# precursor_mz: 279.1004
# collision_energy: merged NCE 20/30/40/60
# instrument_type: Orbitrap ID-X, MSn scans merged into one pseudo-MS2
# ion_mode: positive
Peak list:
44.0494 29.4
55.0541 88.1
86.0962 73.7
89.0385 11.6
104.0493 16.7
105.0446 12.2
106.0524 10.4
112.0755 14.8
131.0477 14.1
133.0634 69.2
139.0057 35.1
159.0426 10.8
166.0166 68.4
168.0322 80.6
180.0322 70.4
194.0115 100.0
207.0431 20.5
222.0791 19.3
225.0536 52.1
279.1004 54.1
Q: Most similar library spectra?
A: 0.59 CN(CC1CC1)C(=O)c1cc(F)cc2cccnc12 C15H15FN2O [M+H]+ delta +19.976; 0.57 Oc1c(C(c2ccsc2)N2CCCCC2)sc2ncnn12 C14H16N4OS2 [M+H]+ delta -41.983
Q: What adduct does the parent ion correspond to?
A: [M+H]+
Q: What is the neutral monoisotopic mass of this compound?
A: 278.0934
Q: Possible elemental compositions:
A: C12H15N4O2P (-0.5 ppm), C13H23ClS2 (+0.6 ppm), C13H15ClN4O (-1.1 ppm), C8H15ClF4N4 (+3.5 ppm), C10H15F5O3 (-3.6 ppm); 19 CHNOPSFCl formulas within 5 ppm
Q: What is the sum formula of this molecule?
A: C13H15ClN4O
Q: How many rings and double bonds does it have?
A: 8
Q: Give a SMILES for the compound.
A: CN(CC1CC1)C(=O)Nc1ccc(Cl)c2cn[nH]c12
